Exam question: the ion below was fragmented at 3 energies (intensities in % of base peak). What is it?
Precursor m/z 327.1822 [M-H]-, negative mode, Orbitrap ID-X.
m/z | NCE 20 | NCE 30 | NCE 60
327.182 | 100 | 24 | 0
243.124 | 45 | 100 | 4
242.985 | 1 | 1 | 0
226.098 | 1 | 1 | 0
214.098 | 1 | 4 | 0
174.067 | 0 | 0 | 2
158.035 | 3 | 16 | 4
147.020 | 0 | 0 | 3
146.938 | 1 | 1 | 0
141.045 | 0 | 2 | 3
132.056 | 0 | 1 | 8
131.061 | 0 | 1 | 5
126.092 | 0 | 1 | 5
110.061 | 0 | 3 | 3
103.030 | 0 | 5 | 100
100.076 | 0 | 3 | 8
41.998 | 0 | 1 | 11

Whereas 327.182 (C18H23N4O2-) is the most intense fragment under gentle conditions, 103.030 (C6H3N2-) prevails under harsh ones.
formula	C18H24N4O2
smiles	CCC(C)C(=O)N1CCCC(C(=O)NCc2ccnc(C#N)c2)C1
